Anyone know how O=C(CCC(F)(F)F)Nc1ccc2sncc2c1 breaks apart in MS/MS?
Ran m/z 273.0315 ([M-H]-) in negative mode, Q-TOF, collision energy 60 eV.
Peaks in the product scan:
80.980	3
96.997	2
115.030	12
117.045	26
131.991	16
134.007	5
148.009	33
149.018	15
159.001	100
174.995	3
183.004	3
184.011	2
185.017	6
